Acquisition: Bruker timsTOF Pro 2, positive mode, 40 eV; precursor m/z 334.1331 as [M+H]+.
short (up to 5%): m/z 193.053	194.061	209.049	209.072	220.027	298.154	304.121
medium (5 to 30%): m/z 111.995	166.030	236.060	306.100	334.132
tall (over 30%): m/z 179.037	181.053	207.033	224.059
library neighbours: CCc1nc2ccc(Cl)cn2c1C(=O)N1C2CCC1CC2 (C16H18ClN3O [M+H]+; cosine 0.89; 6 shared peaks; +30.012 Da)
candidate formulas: C15H25ClNO3P (-0.7 ppm), C16H25Cl2NO2 (-1.2 ppm), C17H20ClN3O2 (+4.3 ppm), C12H20ClF4N3O (+8.2 ppm); 54 CHNOPSFCl formulas within 10 ppm
formula: C17H20ClN3O2
fragments: 224.059 C10H11ClN3O+, 207.033 C10H8ClN2O+, 179.037 C9H8ClN2+
name: 6-chloro-2-ethyl-N-{6-oxaspiro[2.5]octan-1-yl}imidazo[1,2-a]pyridine-3-carboxamide
smiles: CCc1nc2ccc(Cl)cn2c1C(=O)NC1CC12CCOCC2
